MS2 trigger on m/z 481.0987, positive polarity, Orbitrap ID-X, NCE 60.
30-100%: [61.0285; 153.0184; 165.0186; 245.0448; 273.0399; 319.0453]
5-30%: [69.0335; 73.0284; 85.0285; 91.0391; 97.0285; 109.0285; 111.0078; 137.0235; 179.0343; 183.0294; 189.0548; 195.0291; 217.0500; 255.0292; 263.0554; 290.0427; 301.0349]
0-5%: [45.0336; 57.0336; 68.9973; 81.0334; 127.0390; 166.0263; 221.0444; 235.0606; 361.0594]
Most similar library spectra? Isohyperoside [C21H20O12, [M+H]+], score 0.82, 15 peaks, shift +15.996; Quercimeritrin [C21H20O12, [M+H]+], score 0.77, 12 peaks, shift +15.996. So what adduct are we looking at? [M+H]+. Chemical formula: C21H20O13. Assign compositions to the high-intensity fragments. 319.0453 C15H11O8+, 153.0184 C7H5O4+, 61.0285 C2H5O2+. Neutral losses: C6H10O5 (an anhydrohexose) to 319.0453. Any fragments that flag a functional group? 153.0184 = flavonoid A-ring RDA ion (1,3A+). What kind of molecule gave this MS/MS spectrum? Flavonoids / Flavonoid glycosides. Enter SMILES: O=c1c(OC2OC(CO)C(O)C(O)C2O)c(-c2cc(O)c(O)c(O)c2)oc2cc(O)cc(O)c12. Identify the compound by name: myricetin-3-O-hexoside. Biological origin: Betula pubescens, Betula pendula, among others.
